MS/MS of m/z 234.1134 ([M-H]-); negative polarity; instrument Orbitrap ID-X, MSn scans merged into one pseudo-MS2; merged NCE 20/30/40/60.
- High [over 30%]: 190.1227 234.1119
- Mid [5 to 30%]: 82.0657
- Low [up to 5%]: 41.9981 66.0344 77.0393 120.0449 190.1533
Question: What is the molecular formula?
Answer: C13H17NO3
Question: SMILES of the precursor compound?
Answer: c1ccccc1C(=O)NC(CC(C)C)C(=O)O
Question: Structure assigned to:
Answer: Benzoyl-dl-leucine
